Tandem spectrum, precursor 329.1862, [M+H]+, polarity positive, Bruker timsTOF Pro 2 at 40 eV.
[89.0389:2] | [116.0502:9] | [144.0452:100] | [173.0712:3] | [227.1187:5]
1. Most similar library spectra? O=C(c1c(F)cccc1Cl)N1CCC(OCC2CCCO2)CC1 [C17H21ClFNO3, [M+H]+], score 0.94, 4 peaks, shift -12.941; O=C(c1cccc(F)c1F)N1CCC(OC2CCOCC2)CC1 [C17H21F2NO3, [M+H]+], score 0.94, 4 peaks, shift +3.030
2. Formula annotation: C19H24N2O3
3. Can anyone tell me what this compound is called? 2-methyl-5-{4-[(oxolan-2-yl)methoxy]piperidine-1-carbonyl}benzonitrile
4. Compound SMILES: Cc1ccc(C(=O)N2CCC(OCC3CCCO3)CC2)cc1C#N
